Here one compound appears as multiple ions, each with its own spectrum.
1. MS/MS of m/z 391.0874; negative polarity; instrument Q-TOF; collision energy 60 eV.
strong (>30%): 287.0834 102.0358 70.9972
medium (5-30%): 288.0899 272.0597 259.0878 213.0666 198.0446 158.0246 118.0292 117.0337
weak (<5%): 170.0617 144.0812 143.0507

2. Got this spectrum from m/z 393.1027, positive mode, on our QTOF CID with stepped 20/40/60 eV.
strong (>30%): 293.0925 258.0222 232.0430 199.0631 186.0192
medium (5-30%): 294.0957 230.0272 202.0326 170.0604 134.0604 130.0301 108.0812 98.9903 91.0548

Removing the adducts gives 392.0947 from 391.0874 as [M-H]-; 392.0954 from 393.1027 as [M+H]+.
Formula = C20H16N4O3S
Fragments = from the [M-H]- precursor, 259.0878 C17H11N2O-; 158.0246 C9H4NO2-; 118.0292 C7H4NO-; 117.0337 C8H5O-; 102.0358 C7H4N-
Smiles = Cc1cccc(NC(=O)c2oc3ccccc3c2NC(=O)c2snnc2C)c1
